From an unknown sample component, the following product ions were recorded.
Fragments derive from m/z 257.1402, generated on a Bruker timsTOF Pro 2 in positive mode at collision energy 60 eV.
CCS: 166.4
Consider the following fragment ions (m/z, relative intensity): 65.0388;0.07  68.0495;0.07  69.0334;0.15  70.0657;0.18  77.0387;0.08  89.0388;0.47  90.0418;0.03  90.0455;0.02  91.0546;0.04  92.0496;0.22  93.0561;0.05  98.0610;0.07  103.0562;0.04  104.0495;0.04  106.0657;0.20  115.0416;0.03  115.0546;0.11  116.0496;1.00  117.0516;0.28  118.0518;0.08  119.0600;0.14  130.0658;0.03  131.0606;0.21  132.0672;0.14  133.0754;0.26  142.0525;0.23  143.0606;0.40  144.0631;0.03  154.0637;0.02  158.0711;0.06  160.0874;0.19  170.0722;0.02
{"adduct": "[M+H]+", "neutral_mass": "256.1324", "precursor_ion": "C14H17N4O+", "formula": "C14H16N4O", "rdbe": "9", "smiles": "O=C(Nc1cccc(-c2cc[nH]n2)c1)C1CCNC1", "name": "N-[3-(1H-pyrazol-3-yl)phenyl]pyrrolidine-3-carboxamide"}
